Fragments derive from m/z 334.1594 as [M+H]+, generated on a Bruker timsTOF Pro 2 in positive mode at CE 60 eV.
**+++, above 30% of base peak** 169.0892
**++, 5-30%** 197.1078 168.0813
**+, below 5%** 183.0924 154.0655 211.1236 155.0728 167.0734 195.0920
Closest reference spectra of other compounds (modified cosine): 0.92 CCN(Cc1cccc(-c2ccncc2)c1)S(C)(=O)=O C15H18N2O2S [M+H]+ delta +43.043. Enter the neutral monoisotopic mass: 333.1511. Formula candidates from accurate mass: C14H24FN3O3S (-0.4 ppm), C12H26F2NO5P (+1.4 ppm), C16H28ClNO2S (-2.4 ppm), C17H23N3O2S (+3.1 ppm); 46 CHNOPSFCl formulas within 10 ppm. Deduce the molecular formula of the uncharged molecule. C17H23N3O2S. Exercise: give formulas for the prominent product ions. 197.1078 C13H13N2+; 169.0892 C12H11N+; 168.0813 C12H10N+. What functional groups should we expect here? sulfonamide, benzene ring, pyridine. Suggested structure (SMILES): CCN(C)S(=O)(=O)N(CC)Cc1cccc(-c2ccncc2)c1.
